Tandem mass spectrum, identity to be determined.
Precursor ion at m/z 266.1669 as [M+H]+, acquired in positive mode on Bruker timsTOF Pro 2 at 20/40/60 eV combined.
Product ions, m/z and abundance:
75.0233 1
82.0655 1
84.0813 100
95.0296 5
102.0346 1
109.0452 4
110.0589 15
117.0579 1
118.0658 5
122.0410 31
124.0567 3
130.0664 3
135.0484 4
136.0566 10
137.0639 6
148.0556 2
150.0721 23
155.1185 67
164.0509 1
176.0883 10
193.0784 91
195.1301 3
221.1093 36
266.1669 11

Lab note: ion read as [M+H]+, so M = 266.1669 - 1.0073 = 265.1596 Da.
Filtering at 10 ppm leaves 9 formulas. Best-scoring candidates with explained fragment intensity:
C16H24ClN -0.4 ppm, 56%
C14H20FN3O +2.2 ppm, 97%
C9H23N5O2S +9.0 ppm, 54%
Annotation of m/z 155.1185 as C8H15N2O+ requires C14H20FN3O; C16H24ClN cannot supply it.
Of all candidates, C14H20FN3O explains the product ions best (+2.2 ppm, RDBE 6).
Main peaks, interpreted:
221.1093 C12H14FN2O+, loss of dimethylamine or ethylamine (C2H7N)
193.0784 C10H10FN2O+, loss of C4H11N
155.1185 C8H15N2O+, loss of C6H6FN
122.0410 C7H5FN+, loss of C7H16N2O
84.0813 C5H10N+, loss of C9H11FN2O; tetrahydropyridinium (piperidine type)
These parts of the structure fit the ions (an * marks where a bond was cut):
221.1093 *C(=O)N1CCC(Nc2ccccc2F)CC1
155.1185 *C1CCN(C(=O)NCC)CC1
122.0410 *C(*)Nc1ccccc1F
84.0813 *C1CCN(*)CC1
The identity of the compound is CCNC(=O)N1CCC(Nc2ccccc2F)CC1, formula C14H20FN3O.
